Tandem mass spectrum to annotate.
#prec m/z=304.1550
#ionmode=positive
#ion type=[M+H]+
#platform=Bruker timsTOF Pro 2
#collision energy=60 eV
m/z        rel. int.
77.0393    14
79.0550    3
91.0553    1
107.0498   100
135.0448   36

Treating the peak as [M+H]+ leaves a neutral of 304.1550 - 1.0073 = 303.1477 Da.
Considering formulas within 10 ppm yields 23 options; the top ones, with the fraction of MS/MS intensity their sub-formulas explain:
C10H21N7O2S -0.1 ppm, 100%
C14H22FNO5 -1.6 ppm, 100%
C17H21NO4 +2.2 ppm, 100%
C11H22N5O3P +5.6 ppm, 100%
Coverage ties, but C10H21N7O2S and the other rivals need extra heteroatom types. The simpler C17H21NO4 is right (+2.2 ppm; RDBE 8).
Can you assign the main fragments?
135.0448 C8H7O2+, loss of C9H15NO2
107.0498 C7H7O+, loss of C10H15NO3
79.0550 C6H7+, loss of C11H15NO4
77.0393 C6H5+, loss of C11H17NO4; phenyl
Solution: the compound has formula C17H21NO4 and SMILES O=C(O)c1ccc(CC(=O)N(CC2CCOC2)C2CC2)cc1.
